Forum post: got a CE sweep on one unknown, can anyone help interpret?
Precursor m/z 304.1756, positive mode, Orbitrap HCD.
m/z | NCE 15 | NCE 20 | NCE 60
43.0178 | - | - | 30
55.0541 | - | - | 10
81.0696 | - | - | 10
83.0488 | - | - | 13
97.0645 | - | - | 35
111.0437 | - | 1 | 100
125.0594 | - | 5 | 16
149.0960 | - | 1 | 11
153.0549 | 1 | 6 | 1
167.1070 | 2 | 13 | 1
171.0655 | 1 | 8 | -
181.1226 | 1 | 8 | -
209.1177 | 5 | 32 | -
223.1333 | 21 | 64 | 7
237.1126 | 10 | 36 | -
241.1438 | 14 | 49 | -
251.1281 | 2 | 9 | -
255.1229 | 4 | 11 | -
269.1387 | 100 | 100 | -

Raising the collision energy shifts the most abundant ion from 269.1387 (C14H21O5+) to 111.0437 (C6H7O2+).
What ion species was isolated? [M+NH4]+. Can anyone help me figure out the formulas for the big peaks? 269.1387 C14H21O5+; 255.1229 C13H19O5+; 241.1438 C13H21O4+; 237.1126 C13H17O4+; 223.1333 C13H19O3+; 209.1177 C12H17O3+; 167.1070 C10H15O2+; 149.0960 C10H13O+. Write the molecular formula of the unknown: C14H22O6. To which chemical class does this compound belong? Fatty Acyls / Fatty alcohols. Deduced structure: O=C1OC(C)(O)C(C)C1CC(=O)C(C)(CC)C(=O)OC. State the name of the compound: methyl 2-ethyl-4-[(3R,4R,5S)-5-hydroxy-4,5-dimethyl-2-oxooxolan-3-yl]-2-methyl-3-oxobutanoate. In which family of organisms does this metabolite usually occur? Pleosporaceae.
